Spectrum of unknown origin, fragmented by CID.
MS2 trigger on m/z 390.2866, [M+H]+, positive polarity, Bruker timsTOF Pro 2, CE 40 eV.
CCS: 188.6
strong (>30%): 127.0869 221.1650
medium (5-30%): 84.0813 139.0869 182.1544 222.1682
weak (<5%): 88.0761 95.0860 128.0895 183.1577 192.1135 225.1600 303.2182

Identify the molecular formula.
C21H35N5O2
SMILES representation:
Cc1nccn1CC1CCCN1C(=O)NCC1(N2CCOCC2)CCCCC1
